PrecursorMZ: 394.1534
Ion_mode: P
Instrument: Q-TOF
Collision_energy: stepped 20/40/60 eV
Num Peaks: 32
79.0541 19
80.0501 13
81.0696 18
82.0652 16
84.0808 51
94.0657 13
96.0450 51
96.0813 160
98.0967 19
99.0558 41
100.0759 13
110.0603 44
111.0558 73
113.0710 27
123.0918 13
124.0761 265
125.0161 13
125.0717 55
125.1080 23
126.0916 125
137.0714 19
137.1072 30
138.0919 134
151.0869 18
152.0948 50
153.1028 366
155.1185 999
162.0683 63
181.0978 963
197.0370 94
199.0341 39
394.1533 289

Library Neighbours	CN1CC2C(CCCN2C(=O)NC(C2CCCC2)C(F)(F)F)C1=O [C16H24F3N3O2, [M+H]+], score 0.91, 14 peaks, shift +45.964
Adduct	[M+H]+
Neutral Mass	393.1455
Candidate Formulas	C10H26ClFN7O4P (+1.2 ppm), C19H24ClN3O4 (+1.5 ppm), C17H23N5O4S (-2.4 ppm), C11H21FN9O4P (+5.9 ppm); 122 CHNOPSFCl formulas within 10 ppm
Formula	C19H24ClN3O4
Diagnostic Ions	84.0808 = tetrahydropyridinium (piperidine type)
Smiles	CN1CC2C(CCCN2C(=O)NCCc2cc(Cl)c3c(c2)OCCO3)C1=O
